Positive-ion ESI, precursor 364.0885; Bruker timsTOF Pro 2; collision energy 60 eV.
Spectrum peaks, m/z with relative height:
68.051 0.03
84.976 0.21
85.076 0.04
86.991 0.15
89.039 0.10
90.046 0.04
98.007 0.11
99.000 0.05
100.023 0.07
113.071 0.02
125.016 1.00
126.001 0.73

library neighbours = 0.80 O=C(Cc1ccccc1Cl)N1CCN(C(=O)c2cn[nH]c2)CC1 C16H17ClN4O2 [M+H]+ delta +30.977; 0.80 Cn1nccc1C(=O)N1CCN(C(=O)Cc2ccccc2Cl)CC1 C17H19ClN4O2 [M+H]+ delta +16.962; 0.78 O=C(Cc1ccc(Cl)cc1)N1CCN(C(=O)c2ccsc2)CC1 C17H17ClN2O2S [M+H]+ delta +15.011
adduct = [M+H]+
neutral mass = 363.0808
formula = C17H18ClN3O2S
fragments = 126.001 C5H4NOS+; 125.016 C7H6Cl+; 100.023 C4H6NS+; 98.007 C4H4NS+; 89.039 C7H5+; 85.076 C4H9N2+
diagnostic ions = 125.016 = chlorobenzyl
smiles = Cc1nscc1C(=O)N1CCN(C(=O)Cc2cccc(Cl)c2)CC1
